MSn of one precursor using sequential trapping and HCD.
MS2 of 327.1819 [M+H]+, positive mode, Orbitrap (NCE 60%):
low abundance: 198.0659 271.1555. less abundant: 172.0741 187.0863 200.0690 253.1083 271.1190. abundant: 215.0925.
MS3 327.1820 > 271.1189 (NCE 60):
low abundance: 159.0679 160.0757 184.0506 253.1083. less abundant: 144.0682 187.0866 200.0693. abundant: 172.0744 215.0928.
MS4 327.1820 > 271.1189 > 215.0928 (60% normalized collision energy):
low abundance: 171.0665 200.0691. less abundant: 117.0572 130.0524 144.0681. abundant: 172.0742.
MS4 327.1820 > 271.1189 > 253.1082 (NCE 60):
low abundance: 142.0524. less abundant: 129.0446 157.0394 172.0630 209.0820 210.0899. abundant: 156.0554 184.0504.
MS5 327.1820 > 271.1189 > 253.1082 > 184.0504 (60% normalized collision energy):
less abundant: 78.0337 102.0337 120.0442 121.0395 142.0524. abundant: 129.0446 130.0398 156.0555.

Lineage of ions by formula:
C18H23N4O2+ -(C4H8)-> C14H15N4O2+ -(C3H4O)-> C11H11N4O+
C18H23N4O2+ -(C4H8)-> C14H15N4O2+ -(H2O)-> C14H13N4O+
Which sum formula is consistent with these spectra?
C18H22N4O2
Proposed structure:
CCC(=O)Nc1nn(CC(C)C)c2nc3ccc(OC)cc3cc12
